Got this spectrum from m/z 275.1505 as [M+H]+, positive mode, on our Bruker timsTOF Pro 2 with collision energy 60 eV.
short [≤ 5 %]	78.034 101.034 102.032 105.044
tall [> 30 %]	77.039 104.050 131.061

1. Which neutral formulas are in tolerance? C14H18N4O2 (+0.9 ppm), C9H18F4N4O (+5.7 ppm), C8H20F2N4O4 (-7.4 ppm); 13 CHNOPSFCl formulas within 10 ppm
2. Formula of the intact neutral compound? C14H18N4O2
3. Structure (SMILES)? CC(C)CNC(=O)NC(=O)CNc1ccccc1C#N
